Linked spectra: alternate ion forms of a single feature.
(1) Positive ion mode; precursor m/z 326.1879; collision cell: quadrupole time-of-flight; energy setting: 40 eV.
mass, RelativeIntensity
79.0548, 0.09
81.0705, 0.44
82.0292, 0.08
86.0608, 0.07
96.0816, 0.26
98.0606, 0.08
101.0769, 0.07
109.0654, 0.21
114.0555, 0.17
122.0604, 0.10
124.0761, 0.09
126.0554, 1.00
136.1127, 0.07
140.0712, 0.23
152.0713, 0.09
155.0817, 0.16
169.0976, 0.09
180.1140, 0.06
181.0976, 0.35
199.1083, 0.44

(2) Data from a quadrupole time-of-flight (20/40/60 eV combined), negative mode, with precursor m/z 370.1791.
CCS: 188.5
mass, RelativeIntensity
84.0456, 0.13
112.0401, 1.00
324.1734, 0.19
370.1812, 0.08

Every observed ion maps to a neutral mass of 325.1806 from 326.1879 as [M+H]+; 325.1809 from 370.1791 as [M+HCOO]-.
{"formula": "C16H24FN3O3", "fragments": "from the [M+H]+ precursor, 181.0976 C9H13N2O2+, 140.0712 C7H10NO2+, 126.0554 C6H8NO2+, 96.0816 C6H10N+, 81.0705 C6H9+", "smiles": "C(=O)(N1CC(N2CC(C(=O)NC)CC2=O)C1)C1(F)CCCCC1", "name": "1-[1-(1-fluorocyclohexanecarbonyl)azetidin-3-yl]-N-methyl-5-oxopyrrolidine-3-carboxamide"}
